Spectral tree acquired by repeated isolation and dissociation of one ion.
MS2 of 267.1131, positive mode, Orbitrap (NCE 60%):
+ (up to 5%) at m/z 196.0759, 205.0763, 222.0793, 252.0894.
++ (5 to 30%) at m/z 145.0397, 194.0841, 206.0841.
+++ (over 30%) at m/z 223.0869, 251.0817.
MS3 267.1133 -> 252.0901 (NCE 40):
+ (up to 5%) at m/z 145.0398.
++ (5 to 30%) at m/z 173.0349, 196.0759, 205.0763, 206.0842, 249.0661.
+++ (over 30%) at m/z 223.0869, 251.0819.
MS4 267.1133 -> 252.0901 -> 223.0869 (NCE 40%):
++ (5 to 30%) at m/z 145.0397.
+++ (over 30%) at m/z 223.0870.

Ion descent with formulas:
C16H15N2O2+ -(CH3)-> C15H12N2O2+ -(CHO)-> C14H11N2O+
Precursor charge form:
[M+H]+
Which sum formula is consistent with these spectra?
C16H14N2O2
What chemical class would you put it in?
Benzodiazines
2D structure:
COc1cc2ncc(-c3ccccc3)nc2cc1OC
